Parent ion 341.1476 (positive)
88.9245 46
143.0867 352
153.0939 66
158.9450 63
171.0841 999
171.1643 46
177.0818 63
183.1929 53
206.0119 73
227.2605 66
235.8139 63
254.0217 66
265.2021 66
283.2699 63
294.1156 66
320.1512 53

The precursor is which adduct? [M+H]+
Which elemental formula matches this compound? C17H19F3N2O2
Give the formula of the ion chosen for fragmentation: C17H20F3N2O2+
Can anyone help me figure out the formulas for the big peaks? 294.1156 C15H16F2N2O2+
Translate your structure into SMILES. O=C(CCNCC(F)(F)F)NC(c1cc2ccccc2o1)C1CC1
Any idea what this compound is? N-[(1-benzofuran-2-yl)(cyclopropyl)methyl]-3-[(2,2,2-trifluoroethyl)amino]propanamide
Instrument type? Bruker timsTOF Pro 2
Energy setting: 20 eV
Collision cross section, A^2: 248.2
